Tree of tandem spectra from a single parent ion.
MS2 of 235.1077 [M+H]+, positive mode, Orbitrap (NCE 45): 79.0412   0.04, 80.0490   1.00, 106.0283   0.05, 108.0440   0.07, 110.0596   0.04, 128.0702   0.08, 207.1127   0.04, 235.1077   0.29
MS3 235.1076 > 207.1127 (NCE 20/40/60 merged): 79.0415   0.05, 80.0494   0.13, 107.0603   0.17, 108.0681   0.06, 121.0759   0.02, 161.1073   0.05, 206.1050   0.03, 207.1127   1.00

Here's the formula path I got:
C12H15N2O3+ -(CO)-> C11H15N2O2+
{"formula": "C12H14N2O3", "smiles": "O=C(O)C1CCCN(C(=O)c2ccncc2)C1"}
